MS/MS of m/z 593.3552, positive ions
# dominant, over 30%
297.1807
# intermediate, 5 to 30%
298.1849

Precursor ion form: [2M+H]+
Suggest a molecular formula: C15H24N2O4
Which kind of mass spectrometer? Bruker timsTOF Pro 2
Collision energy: 20 eV
Collision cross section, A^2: 238.6
